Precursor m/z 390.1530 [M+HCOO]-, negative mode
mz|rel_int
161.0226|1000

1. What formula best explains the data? C17H22F3NO3
2. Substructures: amide, benzene ring, trifluoromethyl
3. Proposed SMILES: CCC(CNC(=O)C1CCOCC1)Oc1ccccc1C(F)(F)F
4. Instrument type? Bruker timsTOF Pro 2
5. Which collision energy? 40 eV
6. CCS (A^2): 189.9
